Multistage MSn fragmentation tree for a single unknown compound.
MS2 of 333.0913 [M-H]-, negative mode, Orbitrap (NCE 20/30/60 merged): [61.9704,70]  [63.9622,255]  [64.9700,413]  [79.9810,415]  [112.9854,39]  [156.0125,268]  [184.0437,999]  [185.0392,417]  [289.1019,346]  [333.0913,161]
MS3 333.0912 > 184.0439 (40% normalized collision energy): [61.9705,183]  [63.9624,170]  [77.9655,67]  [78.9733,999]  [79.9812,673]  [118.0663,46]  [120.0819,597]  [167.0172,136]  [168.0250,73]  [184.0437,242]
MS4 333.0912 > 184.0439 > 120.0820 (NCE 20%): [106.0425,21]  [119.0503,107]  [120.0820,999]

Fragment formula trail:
C16H17N2O4S- -(C8H7NO2)-> C8H10NO2S-
Formula: C16H18N2O4S
Name: 2-ethyl-5-{[(1S)-1-(pyridin-3-yl)ethyl]sulfamoyl}benzoic acid
Smiles: c1cncc(C(C)NS(=O)(=O)c2ccc(CC)c(C(=O)O)c2)c1
